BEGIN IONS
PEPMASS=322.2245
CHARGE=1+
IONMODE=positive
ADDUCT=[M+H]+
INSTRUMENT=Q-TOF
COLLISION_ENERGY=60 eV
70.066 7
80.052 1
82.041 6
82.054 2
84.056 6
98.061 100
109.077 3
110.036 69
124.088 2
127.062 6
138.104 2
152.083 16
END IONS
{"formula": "C16H27N5O2", "groups": "lactam, urea, pyrazole", "smiles": "C1C(NC(=O)Nc2cnn(CC(C)C)c2C(C)C)CC(=O)N1C"}
